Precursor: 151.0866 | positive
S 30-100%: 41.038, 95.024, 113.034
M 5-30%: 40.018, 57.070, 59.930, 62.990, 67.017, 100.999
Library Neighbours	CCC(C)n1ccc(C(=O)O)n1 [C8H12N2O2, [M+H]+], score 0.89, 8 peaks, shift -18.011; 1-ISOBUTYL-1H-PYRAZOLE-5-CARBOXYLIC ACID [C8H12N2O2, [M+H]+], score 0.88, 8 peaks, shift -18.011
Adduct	[M+H-H2O]+
Formula	C8H12N2O2
Fragments	95.024 C4H3N2O+; 57.070 C4H9+; 41.038 C3H5+
Rdbe	4
Groups	carboxylic acid; pyrazole
Smiles	CC(C)Cn1ccc(C(=O)O)n1
Name	1-ISOBUTYL-1H-PYRAZOLE-3-CARBOXYLIC ACID
Instrument	Orbitrap ID-X
Collision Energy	NCE 60%
